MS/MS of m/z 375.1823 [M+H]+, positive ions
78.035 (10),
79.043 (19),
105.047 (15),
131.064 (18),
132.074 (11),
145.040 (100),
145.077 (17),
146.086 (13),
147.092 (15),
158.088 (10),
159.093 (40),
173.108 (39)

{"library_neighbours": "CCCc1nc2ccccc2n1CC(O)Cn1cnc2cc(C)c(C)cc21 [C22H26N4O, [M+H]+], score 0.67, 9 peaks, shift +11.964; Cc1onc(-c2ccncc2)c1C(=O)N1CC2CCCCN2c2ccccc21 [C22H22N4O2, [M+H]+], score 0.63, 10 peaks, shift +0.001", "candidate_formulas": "C22H22N4O2 (+2.0 ppm), C15H27FN6S2 (+7.4 ppm), C14H29ClF2N4OS (+8.4 ppm); 80 CHNOPSFCl formulas within 10 ppm", "formula": "C22H22N4O2", "fragments": "173.108 C11H13N2+, 159.093 C10H11N2+, 147.092 C9H11N2+, 146.086 C9H10N2+, 145.077 C9H9N2+, 145.040 C8H5N2O+, 105.047 C6H5N2+, 79.043 C5H5N+", "smiles": "Cc1cccc2c1N(C1CC1)CCN2C(=O)c1c(-c2ccncc2)noc1C", "name": "4-cyclopropyl-5-methyl-1-[5-methyl-3-(pyridin-4-yl)-1,2-oxazole-4-carbonyl]-1,2,3,4-tetrahydroquinoxaline", "instrument": "Bruker timsTOF Pro 2", "collision_energy": "60 eV", "ccs": "193.6"}
